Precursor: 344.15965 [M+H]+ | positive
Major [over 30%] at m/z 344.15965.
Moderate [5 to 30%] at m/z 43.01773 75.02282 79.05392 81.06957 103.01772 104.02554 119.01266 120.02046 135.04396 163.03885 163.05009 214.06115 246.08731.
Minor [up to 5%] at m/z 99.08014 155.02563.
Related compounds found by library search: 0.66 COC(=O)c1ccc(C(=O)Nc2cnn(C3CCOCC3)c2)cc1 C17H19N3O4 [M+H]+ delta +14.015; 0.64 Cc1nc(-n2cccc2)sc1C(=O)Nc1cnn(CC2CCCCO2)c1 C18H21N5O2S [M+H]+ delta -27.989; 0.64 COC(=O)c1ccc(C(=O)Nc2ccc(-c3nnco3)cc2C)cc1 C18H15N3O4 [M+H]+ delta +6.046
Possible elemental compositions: C13H30ClN3OS2 (+1.4 ppm), C18H21N3O4 (-2.4 ppm), C9H23FN7O4P (-2.7 ppm), C16H20F3N3O2 (+4.7 ppm); 24 CHNOPSFCl formulas within 5 ppm
Molecular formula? C18H21N3O4
Peak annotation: 246.08731 C12H12N3O3+, 214.06115 C11H8N3O2+, 163.03885 C9H7O3+, 119.01266 C7H3O2+, 81.06957 C6H9+, 79.05392 C6H7+, 75.02282 C6H3+, 43.01773 C2H3O+
Assigned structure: C1CCOC(Cn2cc(NC(=O)c3ccc(C(=O)OC)cc3)cn2)C1
MS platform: Orbitrap ID-X, MSn scans merged into one pseudo-MS2
CE: stepped or merged NCE 20/40/45/60
